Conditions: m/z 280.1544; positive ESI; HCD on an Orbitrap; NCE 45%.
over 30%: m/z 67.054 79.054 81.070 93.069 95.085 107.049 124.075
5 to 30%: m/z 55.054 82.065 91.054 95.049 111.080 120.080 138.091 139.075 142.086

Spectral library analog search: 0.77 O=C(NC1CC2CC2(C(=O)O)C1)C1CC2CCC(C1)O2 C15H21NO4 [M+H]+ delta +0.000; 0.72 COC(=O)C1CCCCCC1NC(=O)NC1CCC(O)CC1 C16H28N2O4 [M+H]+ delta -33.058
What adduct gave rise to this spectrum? [M+H]+
Q: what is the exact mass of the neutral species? 279.1471
Candidate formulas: C15H21NO4 (+0.2 ppm), C9H22N5O3P (+3.9 ppm), C8H18F5N5 (-4.0 ppm), C16H17N5 (-4.6 ppm); 8 CHNOPSFCl formulas within 5 ppm
Empirical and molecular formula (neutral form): C15H21NO4
Assign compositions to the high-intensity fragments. 95.085 C7H11+, 93.069 C7H9+, 79.054 C6H7+
Groups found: carboxylic acid, amide
Best-matching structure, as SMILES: O=C(NC1CC=CCC1C(=O)O)C1CCC2CC1CO2
